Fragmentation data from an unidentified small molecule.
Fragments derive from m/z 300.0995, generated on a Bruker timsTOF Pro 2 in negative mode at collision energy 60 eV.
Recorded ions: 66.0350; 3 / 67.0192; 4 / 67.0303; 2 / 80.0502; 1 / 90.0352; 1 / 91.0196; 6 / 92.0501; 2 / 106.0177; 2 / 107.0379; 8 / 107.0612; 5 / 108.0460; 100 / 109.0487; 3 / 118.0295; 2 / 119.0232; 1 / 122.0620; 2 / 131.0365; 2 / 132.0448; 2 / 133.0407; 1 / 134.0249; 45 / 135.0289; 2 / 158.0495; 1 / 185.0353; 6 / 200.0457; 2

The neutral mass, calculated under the [M-H]- assumption, is 300.0995 + 1.0073 = 301.1068 Da.
Accurate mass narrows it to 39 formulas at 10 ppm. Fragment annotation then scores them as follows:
C15H15N3O4 +1.7 ppm, 100%
C13H20NO5P -3.8 ppm, 99%
C9H16N7O3P +5.2 ppm, 100%
C14H18F2NO2P +8.2 ppm, 99%
Result: C15H15N3O4 (+1.7 ppm, RDBE 10). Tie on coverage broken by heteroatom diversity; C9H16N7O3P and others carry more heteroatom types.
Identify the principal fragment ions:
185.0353 C10H5N2O2-, loss of C5H9NO2
134.0249 C7H4NO2-, loss of C8H10N2O2
108.0460 C6H6NO-, loss of C9H8N2O3
107.0612 C6H7N2-, loss of C9H7NO4
107.0379 C6H5NO-, loss of C9H9N2O3
91.0196 C6H3O-, loss of C9H11N3O3
So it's O=C(O)COc1cccc(NC(=O)c2cnn(C3CC3)c2)c1, which fits C15H15N3O4.
